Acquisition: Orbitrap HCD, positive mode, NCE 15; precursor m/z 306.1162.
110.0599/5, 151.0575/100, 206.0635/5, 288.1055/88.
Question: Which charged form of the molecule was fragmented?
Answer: [M+H]+
Question: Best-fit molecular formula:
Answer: C16H19NO3S
Question: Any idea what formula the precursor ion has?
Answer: C16H20NO3S+
Question: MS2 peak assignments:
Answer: 288.1055 C16H18NO2S+; 206.0635 C11H12NOS+; 151.0575 C9H11S+
Question: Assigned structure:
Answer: O=C(NCC(O)c1ccoc1)C1(c2cccs2)CCCC1
